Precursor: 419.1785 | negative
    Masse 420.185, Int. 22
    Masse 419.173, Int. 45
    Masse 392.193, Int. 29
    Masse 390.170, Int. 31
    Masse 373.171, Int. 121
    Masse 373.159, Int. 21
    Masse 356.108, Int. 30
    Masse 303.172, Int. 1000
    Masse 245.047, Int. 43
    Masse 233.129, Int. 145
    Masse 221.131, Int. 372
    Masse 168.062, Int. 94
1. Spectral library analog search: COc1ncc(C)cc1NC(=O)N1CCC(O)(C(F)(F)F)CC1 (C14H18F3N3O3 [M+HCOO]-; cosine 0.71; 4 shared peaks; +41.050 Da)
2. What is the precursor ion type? [M+HCOO]-
3. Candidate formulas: C17H31N2O3PS (+2.7 ppm), C10H27ClN8O5 (+2.7 ppm), C18H25F3N2O3 (-3.8 ppm), C19H32ClO3P (+6.8 ppm), C14H27ClN8S (+9.4 ppm); 73 CHNOPSFCl formulas within 10 ppm
4. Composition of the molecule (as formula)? C18H25F3N2O3
5. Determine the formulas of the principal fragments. 373.171 C18H24F3N2O3-, 303.172 C17H23N2O3-, 233.129 C13H17N2O2-
6. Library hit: 4-hydroxy-N-[(2-methyl-4-propoxyphenyl)methyl]-4-(trifluoromethyl)piperidine-1-carboxamide
7. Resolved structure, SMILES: C1CN(C(=O)NCc2ccc(OCCC)cc2C)CCC1(O)C(F)(F)F
8. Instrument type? Bruker timsTOF Pro 2
9. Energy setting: 20 eV
10. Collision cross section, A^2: 271.1
